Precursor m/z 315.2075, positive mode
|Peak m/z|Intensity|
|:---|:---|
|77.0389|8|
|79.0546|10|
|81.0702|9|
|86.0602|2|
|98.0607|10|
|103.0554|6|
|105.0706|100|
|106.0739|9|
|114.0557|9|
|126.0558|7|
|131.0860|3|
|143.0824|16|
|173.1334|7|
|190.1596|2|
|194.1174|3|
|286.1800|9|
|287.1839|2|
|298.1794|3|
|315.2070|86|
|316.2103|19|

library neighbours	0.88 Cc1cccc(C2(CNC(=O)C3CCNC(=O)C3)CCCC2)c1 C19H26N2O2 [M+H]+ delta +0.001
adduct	[M+H]+
neutral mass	314.1994
formula	C19H26N2O2
fragments	286.1800 C18H24NO2+; 143.0824 C6H11N2O2+; 105.0706 C8H9+; 98.0607 C5H8NO+; 79.0546 C6H7+
smiles	Cc1cccc(C2(CNC(=O)C3CCC(=O)NC3)CCCC2)c1
instrument	Bruker timsTOF Pro 2
collision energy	stepped 20/40/60 eV
ccs	173.5
